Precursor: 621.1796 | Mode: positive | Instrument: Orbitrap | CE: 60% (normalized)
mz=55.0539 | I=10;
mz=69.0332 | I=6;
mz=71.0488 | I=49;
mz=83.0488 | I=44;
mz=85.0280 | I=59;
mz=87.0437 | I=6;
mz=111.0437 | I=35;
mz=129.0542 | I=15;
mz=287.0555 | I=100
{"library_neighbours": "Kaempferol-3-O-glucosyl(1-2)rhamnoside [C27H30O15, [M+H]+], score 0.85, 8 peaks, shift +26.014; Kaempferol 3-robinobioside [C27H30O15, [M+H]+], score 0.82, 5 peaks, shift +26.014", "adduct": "[M+H]+", "formula": "C29H32O15", "fragments": "287.0555 C15H11O6+, 111.0437 C6H7O2+, 85.0280 C4H5O2+, 83.0488 C5H7O+, 71.0488 C4H7O+", "class": "Phenylpropanoids and polyketides > Flavonoids > Flavonoid glycosides", "np_class": "Shikimates and Phenylpropanoids; Flavonoids; Flavonols", "smiles": "CC(=O)OC1C(O)C(C)OC(Oc2c(-c3ccc(O)cc3)oc3cc(OC4OC(C)C(O)C(O)C4O)cc(O)c3c2=O)C1O", "reported_from": "Psacalium megaphyllum"}
